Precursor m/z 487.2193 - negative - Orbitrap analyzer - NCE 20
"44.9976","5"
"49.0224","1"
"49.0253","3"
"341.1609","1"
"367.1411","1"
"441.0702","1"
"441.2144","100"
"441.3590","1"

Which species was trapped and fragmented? [M+HCOO]-. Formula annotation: C23H30N4O5. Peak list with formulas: 441.2144 C23H29N4O5-; 44.9976 CHO2-. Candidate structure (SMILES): CC(C)(C)OC(=O)N1CCCC(C(=O)Nc2cnn(CC3COc4ccccc4O3)c2)C1.
